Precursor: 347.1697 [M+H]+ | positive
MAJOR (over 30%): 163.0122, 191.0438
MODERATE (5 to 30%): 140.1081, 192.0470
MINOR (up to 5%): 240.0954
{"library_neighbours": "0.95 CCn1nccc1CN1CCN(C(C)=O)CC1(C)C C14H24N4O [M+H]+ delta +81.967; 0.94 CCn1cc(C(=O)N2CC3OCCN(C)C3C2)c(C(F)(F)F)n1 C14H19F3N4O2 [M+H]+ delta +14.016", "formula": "C15H21F3N4O2", "fragments": "191.0438 C7H6F3N2O+, 163.0122 C5H2F3N2O+, 140.1081 C8H14NO+", "groups": "amide, tertiary amine, piperidine, morpholine, pyrazole, trifluoromethyl", "smiles": "CCn1cc(C(=O)N2CCC3OCCN(C)C3C2)c(C(F)(F)F)n1", "instrument": "Bruker timsTOF Pro 2", "collision_energy": "40 eV", "ccs": "179.9"}
